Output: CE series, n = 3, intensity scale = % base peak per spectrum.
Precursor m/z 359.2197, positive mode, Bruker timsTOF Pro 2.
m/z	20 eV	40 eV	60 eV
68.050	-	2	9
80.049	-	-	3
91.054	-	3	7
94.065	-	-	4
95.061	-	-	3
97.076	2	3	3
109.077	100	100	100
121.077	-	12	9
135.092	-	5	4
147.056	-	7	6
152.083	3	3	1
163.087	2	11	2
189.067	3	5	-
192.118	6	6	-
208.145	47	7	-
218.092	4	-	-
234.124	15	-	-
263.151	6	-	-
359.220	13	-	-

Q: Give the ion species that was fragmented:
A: [M+H]+
Q: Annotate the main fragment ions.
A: 234.124 C12H16N3O2+, 208.145 C11H18N3O+, 163.087 C9H11N2O+, 121.077 C7H9N2+, 109.077 C6H9N2+
Q: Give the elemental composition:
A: C18H26N6O2
Q: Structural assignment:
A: CCN1C(=O)CCC(C(=O)NCc2cn(C)nc2C)C1c1ccnn1C
